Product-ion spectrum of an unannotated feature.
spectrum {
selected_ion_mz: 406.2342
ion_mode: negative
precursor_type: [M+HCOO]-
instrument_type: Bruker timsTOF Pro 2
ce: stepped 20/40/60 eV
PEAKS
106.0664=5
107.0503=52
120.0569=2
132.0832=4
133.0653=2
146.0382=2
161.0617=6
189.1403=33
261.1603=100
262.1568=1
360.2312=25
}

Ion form [M+HCOO]-; neutral M computed as 406.2342 - 44.9982 = 361.2360.
The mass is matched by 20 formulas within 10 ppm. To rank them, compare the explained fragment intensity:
C20H31N3O3 -1.5 ppm, 100%
C13H28FN9O2 +2.8 ppm, 100%
C13H31N9OS -3.4 ppm, 100%
C18H28FN7 -8.4 ppm, 100%
Product-ion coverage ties C20H31N3O3 with C18H28FN7; formula assigned as C20H31N3O3 (-1.5 ppm, RDBE 7).
What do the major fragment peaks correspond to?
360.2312 C20H30N3O3-, loss of formic acid from the adduct (CH2O2)
261.1603 C15H21N2O2-, loss of C6H11NO3
189.1403 C12H17N2-, loss of C9H15NO5
161.0617 C10H9O2-, loss of C11H23N3O3
132.0832 C9H10N-, loss of C12H22N2O5
107.0503 C7H7O-, loss of C14H25N3O4
106.0664 C7H8N-, loss of C14H24N2O5
Interpreted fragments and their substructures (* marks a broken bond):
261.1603 *N1CCC(NC(=O)C(C)Oc2cccc(C)c2)CC1
161.0617 *C(=O)C(C)Oc1cccc(C)c1
107.0503 *Oc1cccc(C)c1
Hence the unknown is Cc1cccc(OC(C)C(=O)NC2CCN(C(=O)NC(C)(C)C)CC2)c1, corresponding to C20H31N3O3.
